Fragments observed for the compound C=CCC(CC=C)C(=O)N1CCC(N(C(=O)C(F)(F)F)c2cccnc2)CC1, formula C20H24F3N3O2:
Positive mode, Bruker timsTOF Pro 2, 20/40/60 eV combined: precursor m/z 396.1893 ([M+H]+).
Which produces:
67.054 <12>, 77.039 <2>, 79.054 <4>, 82.065 <5>, 84.081 <14>, 93.070 <5>, 95.086 <33>, 105.045 <2>, 121.040 <10>, 123.081 <2>, 143.042 <7>, 191.043 <22>, 206.155 <3>, 229.060 <3>, 274.117 <28>, 300.096 <5>, 396.190 <100>
CCS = 189.1
